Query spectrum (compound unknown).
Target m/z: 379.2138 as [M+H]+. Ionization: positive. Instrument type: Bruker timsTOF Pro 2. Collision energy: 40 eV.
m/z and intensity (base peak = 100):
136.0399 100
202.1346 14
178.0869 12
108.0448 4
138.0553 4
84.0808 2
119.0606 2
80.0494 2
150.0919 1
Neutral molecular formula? C22H26N4O2. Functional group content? amide, pyridine, piperidine. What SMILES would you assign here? n1c(C)ccc(C(=O)N2CCC(c3c[nH]c4ncccc34)CC2)c1OCCC.
